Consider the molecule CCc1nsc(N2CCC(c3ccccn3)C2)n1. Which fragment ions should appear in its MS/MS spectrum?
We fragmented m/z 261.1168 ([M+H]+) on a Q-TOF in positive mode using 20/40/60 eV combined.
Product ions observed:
261.1180 999
117.0578 402
132.0811 312
130.0657 261
118.0652 175
145.0765 157
120.0813 124
206.0751 101
Collision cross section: 158.4
